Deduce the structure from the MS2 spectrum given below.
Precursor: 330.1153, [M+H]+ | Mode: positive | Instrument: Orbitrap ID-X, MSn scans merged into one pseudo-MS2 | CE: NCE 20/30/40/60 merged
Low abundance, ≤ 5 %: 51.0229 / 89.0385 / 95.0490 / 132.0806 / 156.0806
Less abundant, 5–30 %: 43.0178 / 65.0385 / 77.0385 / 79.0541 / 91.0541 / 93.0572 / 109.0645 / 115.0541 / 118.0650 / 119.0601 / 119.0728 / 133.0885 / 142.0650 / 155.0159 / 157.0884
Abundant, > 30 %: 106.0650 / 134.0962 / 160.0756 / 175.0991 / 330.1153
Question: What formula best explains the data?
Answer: C18H19NO3S
Question: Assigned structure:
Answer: Cc1ccc(S(=O)(=O)CC(=O)N2c3ccccc3CC2C)cc1
Question: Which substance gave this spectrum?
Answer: 2-methyl-1-{[(4-methylphenyl)sulfonyl]acetyl}indoline
